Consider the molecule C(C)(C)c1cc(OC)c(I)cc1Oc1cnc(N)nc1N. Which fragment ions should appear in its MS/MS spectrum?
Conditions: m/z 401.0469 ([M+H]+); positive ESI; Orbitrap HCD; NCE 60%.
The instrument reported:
43.0290 4.7 | 44.0368 3.1 | 68.0367 11.3 | 83.0476 6.0 | 97.0506 20.5 |
108.0568 2.6 | 109.0506 5.2 | 110.0585 100.0 | 111.0663 30.2 | 112.0742 2.6 |
125.0456 12.6 | 126.0534 4.6 | 149.0596 8.3 | 164.0832 3.7 | 203.0930 5.5 |
217.0724 6.1 | 231.0881 8.5 | 242.1168 2.5 | 244.1324 7.4 | 273.1354 14.3
